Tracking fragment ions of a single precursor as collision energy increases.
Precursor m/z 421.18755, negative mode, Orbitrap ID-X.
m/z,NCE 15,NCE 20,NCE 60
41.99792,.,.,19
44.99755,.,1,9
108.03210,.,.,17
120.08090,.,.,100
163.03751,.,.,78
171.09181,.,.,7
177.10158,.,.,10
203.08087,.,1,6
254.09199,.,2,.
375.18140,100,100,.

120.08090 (C8H10N-) becomes the base peak at high energy, while 375.18140 (C22H23N4O2-) holds that role at low energy.
1. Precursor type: [M+HCOO]-
2. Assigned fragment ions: 375.18140 C22H23N4O2-; 163.03751 C7H5N3O2-; 120.08090 C8H10N-; 108.03210 C5H4N2O-; 41.99792 CNO-
3. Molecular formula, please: C22H24N4O2
4. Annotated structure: Cc1cccc(C)c1NC(=O)CNC(=O)c1cnn(Cc2ccccc2)c1C
